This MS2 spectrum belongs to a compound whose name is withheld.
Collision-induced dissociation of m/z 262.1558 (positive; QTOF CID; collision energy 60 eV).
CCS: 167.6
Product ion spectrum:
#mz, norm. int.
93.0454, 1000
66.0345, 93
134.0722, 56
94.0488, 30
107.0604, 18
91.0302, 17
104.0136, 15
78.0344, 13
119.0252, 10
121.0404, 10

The [M+H]+ assignment implies a neutral mass of 262.1558 - 1.0073 = 261.1485 Da.
Formula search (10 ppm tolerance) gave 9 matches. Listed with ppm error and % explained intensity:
C7H19N9S +0.4 ppm, 92%
C11H20FN3O3 -1.3 ppm, 96%
C14H19N3O2 +3.1 ppm, 98%
C12H24NO3P -3.3 ppm, 98%
C7H16FN9O +9.0 ppm, 95%
Result: C14H19N3O2 (+3.1 ppm, RDBE 7). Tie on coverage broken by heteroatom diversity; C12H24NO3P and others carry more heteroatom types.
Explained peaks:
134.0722 C7H8N3+, loss of C7H12O2
93.0454 C5H5N2+, loss of C9H15NO2
66.0345 C4H4N+, loss of C10H16N2O2
Fragment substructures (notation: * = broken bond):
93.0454 *Nc1cccc(*)n1
Identified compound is N-methyl-6-[(1R,2R)-2-propylcyclopropaneamido]pyridine-2-carboxamide; C14H19N3O2; CCCC1CC1C(=O)Nc1cccc(C(=O)NC)n1
